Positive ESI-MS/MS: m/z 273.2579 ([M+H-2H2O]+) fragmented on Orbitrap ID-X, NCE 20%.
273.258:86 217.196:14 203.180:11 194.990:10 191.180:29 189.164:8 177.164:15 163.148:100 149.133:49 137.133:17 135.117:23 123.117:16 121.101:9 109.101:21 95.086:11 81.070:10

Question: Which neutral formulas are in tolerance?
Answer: C20H36O2 (+0.7 ppm)
Question: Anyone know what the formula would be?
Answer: C20H36O2
Question: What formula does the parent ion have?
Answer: C20H33+
Question: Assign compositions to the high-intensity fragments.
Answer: 191.180 C14H23+; 163.148 C12H19+; 149.133 C11H17+
Question: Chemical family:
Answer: Lipids and lipid-like molecules > Prenol lipids > Diterpenoids
Question: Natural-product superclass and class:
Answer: Terpenoids > Diterpenoids > Labdane diterpenoids
Question: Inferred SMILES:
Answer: C12(C)CCCC(C)(C)C1CCC(C)(O)C2CCC(C)(O)C=C
Question: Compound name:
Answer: Sclareol
Question: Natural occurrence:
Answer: Salvia sclarea, Cistus creticus, Jungermannia infusca and 23 more
